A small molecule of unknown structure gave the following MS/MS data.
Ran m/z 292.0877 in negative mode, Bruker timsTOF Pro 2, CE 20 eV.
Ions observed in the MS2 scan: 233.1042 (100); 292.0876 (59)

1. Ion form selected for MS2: [M-H]-
2. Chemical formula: C12H15N5O2S
3. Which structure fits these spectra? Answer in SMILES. CCn1cc(C2OCCC2C(=O)Nc2nncs2)cn1
4. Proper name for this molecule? (2S,3S)-2-(1-ethyl-1H-pyrazol-4-yl)-N-(1,3,4-thiadiazol-2-yl)oxolane-3-carboxamide
